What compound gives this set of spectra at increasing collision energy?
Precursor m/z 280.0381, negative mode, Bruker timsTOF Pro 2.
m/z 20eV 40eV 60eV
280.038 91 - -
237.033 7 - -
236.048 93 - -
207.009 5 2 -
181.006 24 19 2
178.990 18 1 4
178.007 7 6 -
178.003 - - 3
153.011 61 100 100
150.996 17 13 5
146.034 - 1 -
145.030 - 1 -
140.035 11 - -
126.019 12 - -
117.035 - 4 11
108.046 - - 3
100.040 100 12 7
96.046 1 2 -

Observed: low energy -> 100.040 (C4H6NO2-) base peak; high energy -> 153.011 (C8H6ClO-) base peak.
Note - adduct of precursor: [M-H]-
What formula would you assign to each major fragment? 236.048 C12H11ClNO2-; 181.006 C9H6ClO2-; 178.990 C9H4ClO2-; 153.011 C8H6ClO-; 150.996 C8H4ClO-; 140.035 C6H6NO3-; 126.019 C5H4NO3-; 117.035 C8H5O-
From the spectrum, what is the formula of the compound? C13H12ClNO4
Structure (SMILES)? O=C(NC1(C(=O)O)CC1)C1Cc2cc(Cl)ccc2O1
